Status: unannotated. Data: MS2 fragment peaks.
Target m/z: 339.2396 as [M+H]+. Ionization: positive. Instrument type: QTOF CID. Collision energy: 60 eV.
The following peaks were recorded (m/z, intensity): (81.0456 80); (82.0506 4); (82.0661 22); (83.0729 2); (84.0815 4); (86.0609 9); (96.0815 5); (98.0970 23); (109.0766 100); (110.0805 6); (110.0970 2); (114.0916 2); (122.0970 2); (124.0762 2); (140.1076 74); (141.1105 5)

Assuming [M+H]+, subtracting the adduct gives 339.2396 - 1.0073 = 338.2323 Da for the neutral.
Of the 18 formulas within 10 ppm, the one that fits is C17H30N4O3 (+1.6 ppm, RDBE 5).
Going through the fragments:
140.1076 C8H14NO+, loss of C9H17N3O2
109.0766 C6H9N2+, loss of C11H22N2O3
98.0970 C6H12N+, loss of C11H19N3O3
82.0661 C5H8N+, loss of C12H23N3O3
81.0456 C4H5N2+, loss of C13H26N2O3
Pretty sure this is 2-({4-[(1-ethyl-1H-imidazol-2-yl)methyl]-6,6-dimethylmorpholin-2-yl}methoxy)-N,N-dimethylacetamide, C17H30N4O3, SMILES CCn1ccnc1CN1CC(COCC(=O)N(C)C)OC(C)(C)C1.
Stereochemistry: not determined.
